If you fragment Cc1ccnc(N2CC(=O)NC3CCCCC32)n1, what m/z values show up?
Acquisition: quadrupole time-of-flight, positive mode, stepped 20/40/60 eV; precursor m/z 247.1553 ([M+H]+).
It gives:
strong [> 30 %]: 110.0716; 122.0716; 190.1342; 219.1611; 247.1557 | medium [5–30 %]: 79.0546; 81.0704; 93.0451; 98.0968; 110.0970; 148.0871; 202.1344 | weak [≤ 5 %]: 77.0390; 80.0514; 134.0717; 150.0665
